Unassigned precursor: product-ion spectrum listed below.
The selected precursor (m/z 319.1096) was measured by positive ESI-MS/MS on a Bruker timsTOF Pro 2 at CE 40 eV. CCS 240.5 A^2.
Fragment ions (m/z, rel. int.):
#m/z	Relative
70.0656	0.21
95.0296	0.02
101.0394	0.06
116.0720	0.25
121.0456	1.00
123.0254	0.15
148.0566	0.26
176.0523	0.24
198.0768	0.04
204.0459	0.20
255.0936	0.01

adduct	[M+H]+
formula	C16H15FN2O4
smiles	OC(=O)C1CCCN1C(=O)Cc1coc(-c2ccc(F)cc2)n1
